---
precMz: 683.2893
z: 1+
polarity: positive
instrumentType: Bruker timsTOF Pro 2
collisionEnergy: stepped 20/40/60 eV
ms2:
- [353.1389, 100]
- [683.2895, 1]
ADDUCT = [2M+Na]+
FORMULA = C17H19FN4O2
FRAGMENTS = 353.1389 C17H19FN4NaO2+
